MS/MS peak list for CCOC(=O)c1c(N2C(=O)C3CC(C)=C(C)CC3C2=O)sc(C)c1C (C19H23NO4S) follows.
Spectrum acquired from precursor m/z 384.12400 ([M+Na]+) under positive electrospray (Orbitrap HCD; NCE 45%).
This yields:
301.07770; 100 C16H15NO3S+ / 384.12592; 95 C19H23NNaO4S+ / 214.09763; 60 / 196.08623; 37
